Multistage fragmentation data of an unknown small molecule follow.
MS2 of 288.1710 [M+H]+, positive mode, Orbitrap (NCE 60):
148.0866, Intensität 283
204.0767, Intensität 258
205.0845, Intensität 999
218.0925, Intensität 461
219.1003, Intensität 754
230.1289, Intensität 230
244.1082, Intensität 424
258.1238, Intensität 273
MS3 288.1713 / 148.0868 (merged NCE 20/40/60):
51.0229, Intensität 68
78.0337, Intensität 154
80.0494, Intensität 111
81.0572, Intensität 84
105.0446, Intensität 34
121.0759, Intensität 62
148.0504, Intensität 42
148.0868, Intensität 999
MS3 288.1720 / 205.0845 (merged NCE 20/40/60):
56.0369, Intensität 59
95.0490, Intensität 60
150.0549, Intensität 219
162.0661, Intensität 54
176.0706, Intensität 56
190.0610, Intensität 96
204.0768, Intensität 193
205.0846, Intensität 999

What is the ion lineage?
C16H22N3O2+, minus C8H12O2 gives C8H10N3+
C16H22N3O2+, minus C6H11 gives C10H11N3O2+
formula: C16H21N3O2
smiles: COc1ccc(-c2nnc3n2CCCCCC3)c(OC)c1
